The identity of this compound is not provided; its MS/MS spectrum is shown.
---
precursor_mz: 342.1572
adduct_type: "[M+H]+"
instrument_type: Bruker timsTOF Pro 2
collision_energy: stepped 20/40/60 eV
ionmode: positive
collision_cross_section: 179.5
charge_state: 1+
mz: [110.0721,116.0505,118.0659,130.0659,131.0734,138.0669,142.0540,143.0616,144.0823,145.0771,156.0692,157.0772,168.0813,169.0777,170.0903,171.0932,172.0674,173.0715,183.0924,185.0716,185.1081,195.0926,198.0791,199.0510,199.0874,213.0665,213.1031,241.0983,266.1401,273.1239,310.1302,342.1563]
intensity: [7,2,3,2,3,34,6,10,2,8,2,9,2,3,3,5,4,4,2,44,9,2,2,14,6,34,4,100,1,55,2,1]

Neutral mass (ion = [M+H]+): 342.1572 - 1.0073 = 341.1499 Da.
Formula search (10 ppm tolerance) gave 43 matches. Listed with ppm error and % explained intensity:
C17H19N5O3 +3.3 ppm, 98%
C13H23F3N3O2P +5.6 ppm, 84%
C11H20N9O2P +6.3 ppm, 98%
Candidate C17H19N5O3 preferred (+3.3 ppm, RDBE 11); candidates such as C11H20N9O2P achieve the same coverage only with more heteroatom kinds.
Interpreting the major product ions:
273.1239 C15H17N2O3+, loss of C2H3N3
241.0983 C14H13N2O2+, loss of C3H7N3O
213.0665 C12H9N2O2+, loss of C5H11N3O
199.0510 C11H7N2O2+, loss of C6H13N3O
185.0716 C11H9N2O+, loss of C6H11N3O2
143.0616 C9H7N2+, loss of C8H13N3O3
138.0669 C6H8N3O+, loss of C11H12N2O2
Rough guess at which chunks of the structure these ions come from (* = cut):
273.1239 *CCCC(=O)Nc1c(C(=O)OC)n(C)c2ccccc12
241.0983 *CCCC(=O)Nc1c(C(*)=O)n(C)c2ccccc12
213.0665 *CC(=O)Nc1c(C(*)=O)n(C)c2ccccc12
199.0510 *C(=O)Nc1c(C(*)=O)n(C)c2ccccc12
Structure: c1cccc2c1c(NC(=O)CCCn1cncn1)c(C(=O)OC)n2C (C17H19N5O3).
